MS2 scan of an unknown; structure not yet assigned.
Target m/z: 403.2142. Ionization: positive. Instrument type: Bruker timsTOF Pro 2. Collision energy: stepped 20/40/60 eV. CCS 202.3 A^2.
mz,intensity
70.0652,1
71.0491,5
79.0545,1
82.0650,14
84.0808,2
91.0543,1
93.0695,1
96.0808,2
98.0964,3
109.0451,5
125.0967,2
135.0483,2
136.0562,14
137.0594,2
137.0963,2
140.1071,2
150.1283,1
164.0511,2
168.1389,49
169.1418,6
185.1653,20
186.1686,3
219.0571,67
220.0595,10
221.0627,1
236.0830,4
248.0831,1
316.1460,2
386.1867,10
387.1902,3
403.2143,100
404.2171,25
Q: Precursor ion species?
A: [M+H]+
Q: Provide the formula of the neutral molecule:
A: C21H27FN4O3
Q: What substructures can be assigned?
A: amide, phenol, primary amine, benzene ring, piperidine, pyrazole, aryl fluoride
Q: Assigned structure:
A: Cc1cc(F)ccc1-n1cc(O)c(C(=O)N2CCC(C3OCCCC3N)CC2)n1
